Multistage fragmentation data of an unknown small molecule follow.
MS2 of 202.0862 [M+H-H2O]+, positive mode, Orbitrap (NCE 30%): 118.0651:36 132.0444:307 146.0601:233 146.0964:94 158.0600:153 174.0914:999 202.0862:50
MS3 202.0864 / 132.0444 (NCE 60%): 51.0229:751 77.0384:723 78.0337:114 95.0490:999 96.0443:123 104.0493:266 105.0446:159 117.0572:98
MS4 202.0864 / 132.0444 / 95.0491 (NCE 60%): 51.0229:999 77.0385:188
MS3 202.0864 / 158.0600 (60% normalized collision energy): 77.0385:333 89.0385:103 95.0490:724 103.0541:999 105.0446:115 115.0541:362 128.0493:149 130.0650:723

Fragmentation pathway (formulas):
C12H12NO2+, minus C4H6O gives C8H6NO+
C12H12NO2+, minus C2H4O gives C10H8NO+
Anyone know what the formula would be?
C12H13NO3
Which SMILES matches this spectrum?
O=C(O)CCC1Cc2ccccc2NC1=O
Common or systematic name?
3-(2-oxo-1,2,3,4-tetrahydroquinolin-3-yl)propanoic acid
